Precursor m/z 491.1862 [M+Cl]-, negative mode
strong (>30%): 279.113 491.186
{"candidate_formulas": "C22H31F3N4OS (-0.6 ppm), C27H28N4O3 (+1.4 ppm), C17H34F2N6O2S2 (+3.3 ppm), C21H29N8O2P (+3.7 ppm); 82 CHNOPSFCl formulas within 5 ppm", "formula": "C27H28N4O3", "fragments": "279.113 C17H15N2O2-", "smiles": "c1ccc(CNC(=O)Nc2ccc3c(c2)CCC(=O)N3C)cc1C(=O)NCc1ccc(C)cc1", "instrument": "Orbitrap ID-X", "collision_energy": "merged NCE 20/30/60"}
